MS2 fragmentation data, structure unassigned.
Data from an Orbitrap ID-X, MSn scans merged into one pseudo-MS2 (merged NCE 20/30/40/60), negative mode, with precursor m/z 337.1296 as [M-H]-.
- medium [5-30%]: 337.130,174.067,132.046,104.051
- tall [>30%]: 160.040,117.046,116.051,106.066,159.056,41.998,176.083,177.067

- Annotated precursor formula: C18H17N4O3-
- State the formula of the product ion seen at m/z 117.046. C7H5N2-
- Marker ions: 41.998 = cyanate
- What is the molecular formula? C18H18N4O3
- What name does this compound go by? N-(2-{2-[4-(acetylamino)benzylidene]hydrazino}-2-oxoethyl)benzamide
- Inferred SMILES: CC(=O)Nc1ccc(C=NNC(=O)CNC(=O)c2ccccc2)cc1
